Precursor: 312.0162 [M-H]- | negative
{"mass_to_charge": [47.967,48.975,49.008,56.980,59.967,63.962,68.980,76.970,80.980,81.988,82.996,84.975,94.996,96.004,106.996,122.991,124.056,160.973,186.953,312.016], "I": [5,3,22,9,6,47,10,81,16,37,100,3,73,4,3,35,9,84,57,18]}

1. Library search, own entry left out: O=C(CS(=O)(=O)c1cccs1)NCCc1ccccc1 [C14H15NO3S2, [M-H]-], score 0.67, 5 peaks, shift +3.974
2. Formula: C13H12FNO3S2
3. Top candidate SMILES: Cc1ccc(F)cc1NC(=O)CS(=O)(=O)c1cccs1
4. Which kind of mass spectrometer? Orbitrap ID-X, MSn scans merged into one pseudo-MS2
5. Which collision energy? merged NCE 20/30/40/60
